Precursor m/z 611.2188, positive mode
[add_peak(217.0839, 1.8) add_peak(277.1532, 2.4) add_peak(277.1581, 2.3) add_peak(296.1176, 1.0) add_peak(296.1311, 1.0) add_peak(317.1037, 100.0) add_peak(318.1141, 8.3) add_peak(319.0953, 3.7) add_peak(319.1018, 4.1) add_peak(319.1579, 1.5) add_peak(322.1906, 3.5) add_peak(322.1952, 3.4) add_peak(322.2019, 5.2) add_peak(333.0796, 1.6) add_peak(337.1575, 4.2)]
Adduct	[2M+Na]+
Formula	C13H18N4O2S
Instrument	Bruker timsTOF Pro 2
Collision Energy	20 eV
Ccs	241.1
